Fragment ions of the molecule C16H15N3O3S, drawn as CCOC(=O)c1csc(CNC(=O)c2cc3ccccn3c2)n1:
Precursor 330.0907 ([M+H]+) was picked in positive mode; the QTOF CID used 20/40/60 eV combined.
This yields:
large, >30% | 116.0500 [C8H6N+] 144.0450 [C9H6NO+]
medium, 5-30% | 89.0388
small, <5% | 330.0910 [C16H16N3O3S+]
